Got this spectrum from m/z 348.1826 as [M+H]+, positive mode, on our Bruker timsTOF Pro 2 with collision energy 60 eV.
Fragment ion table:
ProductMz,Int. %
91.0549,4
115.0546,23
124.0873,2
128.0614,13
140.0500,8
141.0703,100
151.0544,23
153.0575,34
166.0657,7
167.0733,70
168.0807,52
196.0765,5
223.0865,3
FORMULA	C20H21N5O
SMILES	CCc1nnc2n1CCN(C(=O)c1ccc(-c3ccccc3)nc1C)C2
